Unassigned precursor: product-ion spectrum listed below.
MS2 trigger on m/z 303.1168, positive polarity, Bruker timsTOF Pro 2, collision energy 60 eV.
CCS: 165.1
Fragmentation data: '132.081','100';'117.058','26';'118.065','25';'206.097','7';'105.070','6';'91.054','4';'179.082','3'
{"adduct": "[M+H]+", "neutral_mass": "302.1089", "precursor_ion": "C16H19N2O2S+", "fragments": "206.097 C15H12N+, 132.081 C9H10N+, 118.065 C8H8N+, 117.058 C8H7N+, 105.070 C8H9+, 91.054 C7H7+", "diagnostic_ions": "91.054 = benzyl/tropylium", "formula": "C16H18N2O2S", "rdbe": "9", "groups": "aniline nitrogen; sulfonamide; benzene ring", "smiles": "Cc1cccc2c1CCN2Cc1ccccc1S(N)(=O)=O", "name": "2-[(4-methyl-2,3-dihydro-1H-indol-1-yl)methyl]benzene-1-sulfonamide"}
